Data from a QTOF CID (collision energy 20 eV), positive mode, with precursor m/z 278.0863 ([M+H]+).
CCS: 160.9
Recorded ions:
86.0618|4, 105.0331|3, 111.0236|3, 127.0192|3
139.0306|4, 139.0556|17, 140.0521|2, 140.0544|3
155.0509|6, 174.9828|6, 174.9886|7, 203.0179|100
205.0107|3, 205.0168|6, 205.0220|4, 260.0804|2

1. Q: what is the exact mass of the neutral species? 277.0784
2. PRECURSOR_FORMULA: C11H17FNO4S+
3. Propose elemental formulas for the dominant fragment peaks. 205.0220 C7H8FNO3S+; 203.0179 C8H8FO3S+; 139.0556 C8H8FO+; 139.0306 C3H9NO3S+; 105.0331 C7H5O+
4. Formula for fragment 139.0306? C3H9NO3S+
5. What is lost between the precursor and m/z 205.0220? C4H9O
6. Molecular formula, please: C11H16FNO4S
7. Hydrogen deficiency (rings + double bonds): 4
8. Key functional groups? alcohol, sulfonamide, benzene ring, aryl fluoride
9. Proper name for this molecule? 3-ethoxy-4-fluoro-N-(2-hydroxypropyl)benzene-1-sulfonamide
10. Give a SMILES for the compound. CCOc1cc(S(=O)(=O)NCC(C)O)ccc1F
